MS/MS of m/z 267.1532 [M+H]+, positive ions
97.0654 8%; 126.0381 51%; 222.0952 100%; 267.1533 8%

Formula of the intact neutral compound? C14H22N2OS
What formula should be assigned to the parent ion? C14H23N2OS+
Losses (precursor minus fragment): C2H7N (dimethylamine or ethylamine) to 222.0952
Structure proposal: CN(C)C(CNC(=O)C1CCCC1)c1ccsc1
Name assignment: N-[2-(dimethylamino)-2-(thiophen-3-yl)ethyl]cyclopentanecarboxamide
Instrument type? Bruker timsTOF Pro 2
Collision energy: 20 eV
CCS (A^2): 164.5
